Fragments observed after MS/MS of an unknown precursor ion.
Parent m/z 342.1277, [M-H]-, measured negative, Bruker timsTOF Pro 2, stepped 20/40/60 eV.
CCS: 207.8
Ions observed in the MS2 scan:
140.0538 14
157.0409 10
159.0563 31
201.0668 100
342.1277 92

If [M-H]- is correct, the neutral compound is 342.1277 + 1.0073 = 343.1350 Da.
Formula: C18H21N3O2S, -1.4 ppm, RDBE 10 (one of 58 candidates at 10 ppm).
The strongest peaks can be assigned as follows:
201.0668 C11H9N2O2-, loss of C7H11NS
159.0563 C9H7N2O-, loss of C9H13NOS
157.0409 C9H5N2O-, loss of C9H15NOS
140.0538 C7H10NS-, loss of C11H10N2O2
Compound: CC(C)(C)c1ncc(C(=O)Nc2ccc3c(c2)CCCC(=O)N3)s1; Formula: C18H21N3O2S
